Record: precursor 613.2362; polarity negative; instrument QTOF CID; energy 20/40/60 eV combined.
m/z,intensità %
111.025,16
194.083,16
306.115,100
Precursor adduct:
[2M-H]-
Elemental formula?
C16H18FNO4
Structure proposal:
O=C(O)C1CC1C(=O)N1CCC(Oc2ccc(F)cc2)CC1
